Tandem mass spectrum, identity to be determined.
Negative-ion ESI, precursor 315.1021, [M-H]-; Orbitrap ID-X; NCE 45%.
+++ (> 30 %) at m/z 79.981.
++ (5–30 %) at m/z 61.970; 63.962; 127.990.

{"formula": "C13H20N2O5S", "smiles": "CCC1(NC(=O)c2cc(S(N)(=O)=O)c(C)o2)CCOCC1"}
